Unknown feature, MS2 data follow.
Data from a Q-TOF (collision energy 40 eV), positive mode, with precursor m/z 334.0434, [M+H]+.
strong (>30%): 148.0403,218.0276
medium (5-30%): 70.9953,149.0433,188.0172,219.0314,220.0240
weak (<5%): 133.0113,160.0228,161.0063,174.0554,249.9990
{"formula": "C13H11N5O2S2", "smiles": "Nc1nnc(SCc2csc(-c3ccc4c(c3)OCO4)n2)[nH]1", "name": "5-({[2-(1,3-dioxaindan-5-yl)-1,3-thiazol-4-yl]methyl}sulfanyl)-4H-1,2,4-triazol-3-amine"}
